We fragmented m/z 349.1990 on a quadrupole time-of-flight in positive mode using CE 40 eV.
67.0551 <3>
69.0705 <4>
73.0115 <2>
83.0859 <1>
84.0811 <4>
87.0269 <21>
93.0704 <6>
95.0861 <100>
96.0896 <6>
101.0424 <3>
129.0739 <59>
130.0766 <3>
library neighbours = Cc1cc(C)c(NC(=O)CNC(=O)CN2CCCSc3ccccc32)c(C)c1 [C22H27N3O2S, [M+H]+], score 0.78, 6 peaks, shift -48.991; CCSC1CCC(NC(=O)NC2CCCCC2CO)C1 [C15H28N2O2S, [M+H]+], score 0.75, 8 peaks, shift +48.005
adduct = [M+H]+
formula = C16H32N2O2S2
precursor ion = C16H33N2O2S2+
fragments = 129.0739 C7H13S+; 95.0861 C7H11+; 87.0269 C4H7S+
diagnostic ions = 84.0811 = tetrahydropyridinium (piperidine type)
groups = secondary amine; sulfonamide; thioether; piperidine
smiles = CC(C)CS(=O)(=O)N1CCC(NC2CSC(C(C)C)C2)CC1
